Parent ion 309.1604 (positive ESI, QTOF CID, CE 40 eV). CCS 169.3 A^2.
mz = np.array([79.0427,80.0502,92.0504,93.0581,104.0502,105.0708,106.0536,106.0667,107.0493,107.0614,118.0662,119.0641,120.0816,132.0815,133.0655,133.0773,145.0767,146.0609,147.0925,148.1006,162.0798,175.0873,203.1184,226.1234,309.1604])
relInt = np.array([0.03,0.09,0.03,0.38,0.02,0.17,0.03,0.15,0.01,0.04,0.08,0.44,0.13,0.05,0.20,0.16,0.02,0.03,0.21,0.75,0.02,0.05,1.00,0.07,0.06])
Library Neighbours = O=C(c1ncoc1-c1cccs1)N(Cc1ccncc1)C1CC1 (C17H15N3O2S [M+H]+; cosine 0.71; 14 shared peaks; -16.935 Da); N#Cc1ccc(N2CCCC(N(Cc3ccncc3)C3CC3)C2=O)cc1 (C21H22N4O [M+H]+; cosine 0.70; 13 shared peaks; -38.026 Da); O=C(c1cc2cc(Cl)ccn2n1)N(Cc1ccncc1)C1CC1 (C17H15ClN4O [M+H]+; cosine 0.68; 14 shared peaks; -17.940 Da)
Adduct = [M+H]+
Neutral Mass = 308.1525
Formula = C19H20N2O2
Fragments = 203.1184 C12H15N2O+; 148.1006 C9H12N2+; 93.0581 C6H7N+
Smiles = O=C(C1CCc2ccccc2O1)N(Cc1ccncc1)C1CC1
